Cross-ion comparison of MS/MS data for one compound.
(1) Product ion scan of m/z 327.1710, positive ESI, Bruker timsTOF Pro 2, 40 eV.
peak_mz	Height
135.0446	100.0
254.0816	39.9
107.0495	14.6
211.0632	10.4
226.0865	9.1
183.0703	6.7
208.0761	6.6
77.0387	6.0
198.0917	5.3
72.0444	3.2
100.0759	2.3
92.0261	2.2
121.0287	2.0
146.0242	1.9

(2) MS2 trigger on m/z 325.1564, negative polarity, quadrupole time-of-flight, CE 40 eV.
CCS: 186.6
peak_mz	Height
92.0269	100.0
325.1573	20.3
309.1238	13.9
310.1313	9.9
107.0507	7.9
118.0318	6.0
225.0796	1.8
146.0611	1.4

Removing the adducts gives 326.1637 from 327.1710 as [M+H]+, 326.1637 from 325.1564 as [M-H]-.
1. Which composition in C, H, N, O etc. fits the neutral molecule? C19H22N2O3
2. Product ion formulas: from the [M-H]- precursor, 310.1313 C18H18N2O3-, 309.1238 C18H17N2O3-, 118.0318 C7H4NO-, 107.0507 C7H7O-, 92.0269 C6H4O-
3. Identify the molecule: N,N-diethyl-3-(2-methoxybenzamido)benzamide
4. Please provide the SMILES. CCN(CC)C(=O)c1cccc(NC(=O)c2ccccc2OC)c1
